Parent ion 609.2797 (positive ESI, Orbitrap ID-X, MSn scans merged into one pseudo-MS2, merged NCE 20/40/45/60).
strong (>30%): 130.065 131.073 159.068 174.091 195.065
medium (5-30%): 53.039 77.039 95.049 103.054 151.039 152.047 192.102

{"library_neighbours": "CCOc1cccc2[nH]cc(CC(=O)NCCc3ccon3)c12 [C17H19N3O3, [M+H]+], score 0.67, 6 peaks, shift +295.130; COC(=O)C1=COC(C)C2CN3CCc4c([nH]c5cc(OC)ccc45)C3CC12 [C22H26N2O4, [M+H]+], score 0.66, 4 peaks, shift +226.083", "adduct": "[M+H]+", "neutral_mass": "608.2734", "candidate_formulas": "C32H35F3N6O3 (+0.2 ppm), C33H40N2O9 (-1.6 ppm), C27H39ClF2N10S (-2.0 ppm), C35H34F2N6O2 (+2.1 ppm), C25H46FN6O4PS2 (-3.2 ppm); 280 CHNOPSFCl formulas within 5 ppm", "formula": "C33H40N2O9", "fragments": "159.068 C10H9NO+, 131.073 C9H9N+, 130.065 C9H8N+", "class": "Alkaloids and derivatives / Yohimbine alkaloids", "smiles": "COC(=O)C1C2CC3c4[nH]c5cc(OC)ccc5c4CCN3CC2CC(OC(=O)c2cc(OC)c(OC)c(OC)c2)C1OC", "name": "reserpine", "main_family": "Apocynaceae"}
